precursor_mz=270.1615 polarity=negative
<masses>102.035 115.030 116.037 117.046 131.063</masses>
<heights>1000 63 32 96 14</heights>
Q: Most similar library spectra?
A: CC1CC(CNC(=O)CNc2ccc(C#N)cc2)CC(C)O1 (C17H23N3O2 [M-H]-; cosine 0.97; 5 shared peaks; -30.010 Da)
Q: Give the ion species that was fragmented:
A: [M-H]-
Q: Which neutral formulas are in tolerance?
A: C16H21N3O (+1.2 ppm), C11H21F4N3 (+6.0 ppm), C9H18FN9 (+6.8 ppm); 8 CHNOPSFCl formulas within 10 ppm
Q: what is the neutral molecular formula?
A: C16H21N3O
Q: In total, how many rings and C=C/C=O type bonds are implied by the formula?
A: 8
Q: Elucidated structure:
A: CC1CCCC(NC(=O)CNc2ccc(C#N)cc2)C1
Q: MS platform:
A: Bruker timsTOF Pro 2
Q: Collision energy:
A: 60 eV
Q: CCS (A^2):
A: 175.2
